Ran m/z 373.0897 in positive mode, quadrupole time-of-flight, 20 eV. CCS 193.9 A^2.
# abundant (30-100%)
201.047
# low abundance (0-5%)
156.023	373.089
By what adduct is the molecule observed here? [M+H]+. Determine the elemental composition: C18H17ClN4OS. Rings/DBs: 12. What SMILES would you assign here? Cn1cnnc1SCC(=O)NC(c1ccccc1)c1ccc(Cl)cc1. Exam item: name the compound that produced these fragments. N-[(4-chlorophenyl)(phenyl)methyl]-2-[(4-methyl-4H-1,2,4-triazol-3-yl)sulfanyl]acetamide.
